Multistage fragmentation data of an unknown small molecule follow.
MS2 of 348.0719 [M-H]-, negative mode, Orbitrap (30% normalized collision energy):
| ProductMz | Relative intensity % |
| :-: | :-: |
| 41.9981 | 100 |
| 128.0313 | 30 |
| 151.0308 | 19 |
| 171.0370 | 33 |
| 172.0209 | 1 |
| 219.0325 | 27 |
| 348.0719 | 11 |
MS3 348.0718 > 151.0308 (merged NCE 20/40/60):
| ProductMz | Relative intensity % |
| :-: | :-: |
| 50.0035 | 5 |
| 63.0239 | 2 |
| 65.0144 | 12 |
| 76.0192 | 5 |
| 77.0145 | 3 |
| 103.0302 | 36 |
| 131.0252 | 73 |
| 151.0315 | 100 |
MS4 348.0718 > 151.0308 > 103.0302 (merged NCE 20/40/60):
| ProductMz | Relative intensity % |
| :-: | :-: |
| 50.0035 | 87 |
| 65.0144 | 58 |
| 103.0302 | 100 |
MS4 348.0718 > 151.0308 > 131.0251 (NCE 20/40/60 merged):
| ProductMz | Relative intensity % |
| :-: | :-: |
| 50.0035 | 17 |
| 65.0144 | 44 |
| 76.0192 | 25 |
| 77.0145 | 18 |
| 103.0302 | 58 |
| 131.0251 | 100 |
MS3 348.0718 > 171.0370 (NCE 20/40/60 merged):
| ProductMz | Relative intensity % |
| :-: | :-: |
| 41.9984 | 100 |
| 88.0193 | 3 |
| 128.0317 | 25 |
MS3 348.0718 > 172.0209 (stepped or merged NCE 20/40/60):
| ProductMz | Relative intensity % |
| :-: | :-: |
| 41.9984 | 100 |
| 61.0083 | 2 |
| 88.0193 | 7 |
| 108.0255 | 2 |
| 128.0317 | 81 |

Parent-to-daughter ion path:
C17H13ClF2N3O- -(C10H9ClFN)-> C7H4FN2O- -(CHFO)-> C6H3N2-
C17H13ClF2N3O- -(C10H9ClFN)-> C7H4FN2O- -(FH)-> C7H3N2O-
C17H13ClF2N3O- -(C10H8ClN)-> C7H5F2N2O-
- Assigned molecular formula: C17H14ClF2N3O
- Structural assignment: O=C(NCCc1c[nH]c2ccc(Cl)cc12)C(F)(F)c1cccnc1
- Best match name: N-[2-(5-chloro-1H-indol-3-yl)ethyl]-2,2-difluoro-2-(pyridin-3-yl)acetamide
